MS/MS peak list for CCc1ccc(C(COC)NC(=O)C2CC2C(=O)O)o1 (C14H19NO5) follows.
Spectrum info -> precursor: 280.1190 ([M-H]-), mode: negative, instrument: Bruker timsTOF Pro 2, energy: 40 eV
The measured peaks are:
>30%:
83.051 [C5H7O-],84.046 [C4H6NO-],95.051 [C6H7O-],107.051 [C7H7O-],108.046 [C6H6NO-],119.050 [C8H7O-],136.077 [C8H10NO-],148.077 [C9H10NO-],204.103 [C12H14NO2-]
5-30%:
80.051 [C5H6N-],110.025 [C5H4NO2-],120.044,134.059,162.054,163.076 [C10H11O2-],192.104 [C11H14NO2-]
Ion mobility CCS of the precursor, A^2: 171.3
